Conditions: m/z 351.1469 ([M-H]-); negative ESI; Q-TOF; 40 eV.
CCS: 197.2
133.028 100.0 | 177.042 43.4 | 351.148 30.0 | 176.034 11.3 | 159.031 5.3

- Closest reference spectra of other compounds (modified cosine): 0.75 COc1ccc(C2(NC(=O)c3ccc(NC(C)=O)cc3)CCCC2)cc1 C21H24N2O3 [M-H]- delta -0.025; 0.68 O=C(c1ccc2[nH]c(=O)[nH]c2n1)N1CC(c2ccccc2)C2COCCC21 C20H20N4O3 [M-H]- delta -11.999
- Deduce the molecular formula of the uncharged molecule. C19H20N4O3
- Write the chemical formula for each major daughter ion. 177.042 C7H5N4O2-, 159.031 C7H3N4O-
- Functional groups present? amide, methoxy, benzene ring, pyridine, imidazole
- Best-matching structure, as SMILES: COc1ccc(C2(NC(=O)c3cnc4[nH]c(=O)[nH]c4c3)CCCC2)cc1
